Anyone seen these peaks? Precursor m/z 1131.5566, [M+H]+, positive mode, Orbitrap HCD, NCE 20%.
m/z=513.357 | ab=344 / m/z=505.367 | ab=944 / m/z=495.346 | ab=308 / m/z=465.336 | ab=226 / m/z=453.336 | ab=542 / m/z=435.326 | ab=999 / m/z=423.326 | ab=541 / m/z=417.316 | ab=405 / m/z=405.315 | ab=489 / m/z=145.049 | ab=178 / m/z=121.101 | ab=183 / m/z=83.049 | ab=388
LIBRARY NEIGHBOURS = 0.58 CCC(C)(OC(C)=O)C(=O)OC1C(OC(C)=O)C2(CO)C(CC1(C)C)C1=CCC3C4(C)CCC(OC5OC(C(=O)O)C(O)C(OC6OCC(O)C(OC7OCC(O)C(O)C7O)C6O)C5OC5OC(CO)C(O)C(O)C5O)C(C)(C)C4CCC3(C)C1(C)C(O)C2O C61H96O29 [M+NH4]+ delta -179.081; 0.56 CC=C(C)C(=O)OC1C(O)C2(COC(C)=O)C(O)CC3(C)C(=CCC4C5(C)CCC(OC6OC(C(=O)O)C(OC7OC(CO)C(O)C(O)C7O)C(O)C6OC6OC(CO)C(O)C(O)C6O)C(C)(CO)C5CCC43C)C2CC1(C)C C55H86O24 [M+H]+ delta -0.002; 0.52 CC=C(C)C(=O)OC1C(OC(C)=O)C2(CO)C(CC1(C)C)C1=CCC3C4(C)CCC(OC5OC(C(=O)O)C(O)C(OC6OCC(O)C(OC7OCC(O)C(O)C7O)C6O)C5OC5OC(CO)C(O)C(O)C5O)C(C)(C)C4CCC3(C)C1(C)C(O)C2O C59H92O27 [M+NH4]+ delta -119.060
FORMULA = C55H86O24
FRAGMENTS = 513.357 C32H49O5+; 495.346 C32H47O4+; 83.049 C5H7O+
CLASS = Lipids and lipid-like molecules > Prenol lipids > Terpene glycosides
NP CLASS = Terpenoids; Triterpenoids; Oleanane triterpenoids
SMILES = CC=C(C)C(=O)OC1C(OC(C)=O)C2(CO)C(O)CC3(C)C(=CCC4C5(C)CCC(OC6OC(C(=O)O)C(OC7OC(CO)C(O)C(O)C7O)C(O)C6OC6OC(CO)C(O)C(O)C6O)C(C)(CO)C5CCC43C)C2CC1(C)C
NAME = beta-Escin
REPORTED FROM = Aesculus hippocastanum, Aesculus chinensis, Aesculus turbinata, among others
